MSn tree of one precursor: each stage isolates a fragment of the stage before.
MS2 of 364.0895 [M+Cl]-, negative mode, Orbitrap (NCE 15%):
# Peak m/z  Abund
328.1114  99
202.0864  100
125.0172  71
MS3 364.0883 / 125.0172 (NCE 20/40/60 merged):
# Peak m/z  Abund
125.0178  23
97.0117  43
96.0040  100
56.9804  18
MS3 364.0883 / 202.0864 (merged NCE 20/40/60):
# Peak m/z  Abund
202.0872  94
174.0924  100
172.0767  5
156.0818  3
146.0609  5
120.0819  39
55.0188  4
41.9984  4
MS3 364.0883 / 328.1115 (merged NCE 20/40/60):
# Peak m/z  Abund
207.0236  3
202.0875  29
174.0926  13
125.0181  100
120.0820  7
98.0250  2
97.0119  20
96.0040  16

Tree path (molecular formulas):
C17H19ClN3O2S-, minus C12H14ClNO2 gives C5H5N2S-
C17H19ClN3O2S-, minus C5H7ClN2S gives C12H12NO2-
C17H19ClN3O2S-, minus ClH gives C17H18N3O2S-
Question: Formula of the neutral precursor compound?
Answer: C17H19N3O2S
Question: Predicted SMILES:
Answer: Cc1ccc(NC(=O)CCC(=O)NN=Cc2cccs2)cc1C
